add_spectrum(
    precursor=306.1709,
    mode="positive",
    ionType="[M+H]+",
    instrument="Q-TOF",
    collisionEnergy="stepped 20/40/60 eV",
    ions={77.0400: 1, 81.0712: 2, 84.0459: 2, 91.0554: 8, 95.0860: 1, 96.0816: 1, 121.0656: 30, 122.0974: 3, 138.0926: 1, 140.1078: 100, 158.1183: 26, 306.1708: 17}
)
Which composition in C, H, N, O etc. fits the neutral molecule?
C17H23NO4
Proposed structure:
COc1cccc(CC(=O)N2CCCCC2CCC(=O)O)c1
Identity:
3-{1-[2-(3-methoxyphenyl)acetyl]piperidin-2-yl}propanoic acid
